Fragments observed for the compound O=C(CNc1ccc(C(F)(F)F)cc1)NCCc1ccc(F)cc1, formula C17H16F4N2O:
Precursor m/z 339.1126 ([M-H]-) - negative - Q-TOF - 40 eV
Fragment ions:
109.046 25 C7H6F-
145.027 100 C7H4F3-
154.045 17
154.049 12
160.038 5 C7H5F3N-
199.049 6 C9H6F3N2-
200.036 9
217.058 19
217.066 4
